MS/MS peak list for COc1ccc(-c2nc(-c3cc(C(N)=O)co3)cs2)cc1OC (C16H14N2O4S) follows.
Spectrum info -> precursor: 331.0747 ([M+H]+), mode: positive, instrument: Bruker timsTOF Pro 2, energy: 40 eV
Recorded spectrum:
315.0439:999[C15H11N2O4S+] 287.0487:261[C14H11N2O3S+] 272.0378:222[C14H10NO3S+] 122.9903:190 270.0225:160[C14H8NO3S+] 258.0535:156 331.0744:155[C16H15N2O4S+] 244.0419:146[C13H10NO2S+] 270.0460:135[C14H10N2O2S+] 298.0166:124[C15H8NO4S+]
Collision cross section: 180.5
